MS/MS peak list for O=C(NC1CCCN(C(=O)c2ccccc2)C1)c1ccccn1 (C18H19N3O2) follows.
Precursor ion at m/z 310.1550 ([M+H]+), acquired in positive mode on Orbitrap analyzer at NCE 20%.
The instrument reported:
84.0804	62	C5H10N+
105.0330	93	C7H5O+
134.0596	2	C8H8NO+
135.0550	2	C7H7N2O+
188.1065	46	C12H14NO+
188.1201	17
189.1019	8	C11H13N2O+
292.1445	2	C18H18N3O+
310.1548	100	C18H20N3O2+
